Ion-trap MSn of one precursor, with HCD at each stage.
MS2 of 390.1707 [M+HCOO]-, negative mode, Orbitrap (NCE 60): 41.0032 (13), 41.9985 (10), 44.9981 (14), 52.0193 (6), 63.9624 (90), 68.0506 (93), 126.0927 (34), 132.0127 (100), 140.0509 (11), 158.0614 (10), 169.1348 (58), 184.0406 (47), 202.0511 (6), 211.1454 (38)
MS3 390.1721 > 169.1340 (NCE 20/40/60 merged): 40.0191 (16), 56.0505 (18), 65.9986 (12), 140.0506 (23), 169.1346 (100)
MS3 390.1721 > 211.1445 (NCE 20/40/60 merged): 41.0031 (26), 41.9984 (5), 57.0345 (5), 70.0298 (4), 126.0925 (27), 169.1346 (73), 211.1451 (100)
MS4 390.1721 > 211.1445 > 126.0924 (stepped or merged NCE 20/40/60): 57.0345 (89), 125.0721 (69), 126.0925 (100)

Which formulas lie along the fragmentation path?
C16H28N3O6S- -(C7H11NO5S)-> C9H17N2O-
C16H28N3O6S- -(C5H9NO4S)-> C11H19N2O2- -(C4H7NO)-> C7H12NO-
1. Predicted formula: C15H27N3O4S
2. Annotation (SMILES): CC(C)N1C(=O)CN(C(=O)CC2(C)CCS(=O)(=O)N2)CC1(C)C
